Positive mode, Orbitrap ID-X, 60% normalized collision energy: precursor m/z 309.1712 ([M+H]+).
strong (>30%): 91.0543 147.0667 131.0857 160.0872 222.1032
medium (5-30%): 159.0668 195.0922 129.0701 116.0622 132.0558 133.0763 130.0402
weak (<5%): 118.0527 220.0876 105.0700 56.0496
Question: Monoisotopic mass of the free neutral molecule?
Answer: 308.1637
Question: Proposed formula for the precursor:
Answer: C18H21N4O+
Question: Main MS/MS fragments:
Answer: 159.0668 C8H7N4+; 147.0667 C7H7N4+; 132.0558 C7H6N3+; 131.0857 C10H11+; 130.0402 C7H4N3+; 129.0701 C10H9+; 116.0622 C9H8+; 91.0543 C7H7+
Question: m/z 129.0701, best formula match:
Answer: C10H9+
Question: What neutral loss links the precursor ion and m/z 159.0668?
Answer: C10H14O
Question: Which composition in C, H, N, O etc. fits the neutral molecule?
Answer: C18H20N4O
Question: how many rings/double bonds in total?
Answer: 11
Question: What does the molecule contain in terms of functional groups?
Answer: methoxy; aniline nitrogen; benzene ring; pyridine; pyrimidine
Question: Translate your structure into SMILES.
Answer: CCC(CNc1ncnc2cnccc12)(OC)c1ccccc1
Question: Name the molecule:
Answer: N-(2-Methoxy-2-phenylbutyl)pyrido[3,4-d]pyrimidin-4-amine
